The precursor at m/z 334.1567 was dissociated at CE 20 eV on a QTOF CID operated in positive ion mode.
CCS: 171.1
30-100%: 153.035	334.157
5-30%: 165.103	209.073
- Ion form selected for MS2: [M+H]+
- Exact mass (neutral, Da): 333.1489
- What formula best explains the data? C17H20FN3O3
- Write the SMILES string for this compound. COc1cccc(F)c1C(=O)NC1CCC(Cc2nnc(C)o2)C1
